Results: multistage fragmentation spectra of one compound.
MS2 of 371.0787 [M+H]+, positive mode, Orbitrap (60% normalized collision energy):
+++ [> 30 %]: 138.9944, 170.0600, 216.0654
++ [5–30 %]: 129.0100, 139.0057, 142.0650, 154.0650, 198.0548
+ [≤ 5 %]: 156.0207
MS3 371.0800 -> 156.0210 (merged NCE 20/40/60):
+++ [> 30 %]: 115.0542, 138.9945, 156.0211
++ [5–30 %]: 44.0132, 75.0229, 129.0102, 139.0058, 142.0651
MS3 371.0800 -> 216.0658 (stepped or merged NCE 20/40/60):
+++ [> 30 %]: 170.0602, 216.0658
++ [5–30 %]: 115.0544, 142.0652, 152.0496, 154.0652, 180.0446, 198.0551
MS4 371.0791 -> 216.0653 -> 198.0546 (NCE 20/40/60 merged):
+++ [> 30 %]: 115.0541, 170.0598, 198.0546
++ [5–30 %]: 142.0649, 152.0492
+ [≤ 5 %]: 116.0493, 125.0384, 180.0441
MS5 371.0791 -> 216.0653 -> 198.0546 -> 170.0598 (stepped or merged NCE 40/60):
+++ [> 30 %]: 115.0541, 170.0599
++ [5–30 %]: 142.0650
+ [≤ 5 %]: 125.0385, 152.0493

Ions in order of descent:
C19H16ClN2O4+ -(C12H9NO3)-> C7H7ClNO+
C19H16ClN2O4+ -(C7H6ClNO)-> C12H10NO3+ -(H2O)-> C12H8NO2+ -(CO)-> C11H8NO+
formula: C19H15ClN2O4
name: rebamipide
smiles: O=C(NC(Cc1cc(=O)[nH]c2ccccc12)C(=O)O)c1ccc(Cl)cc1
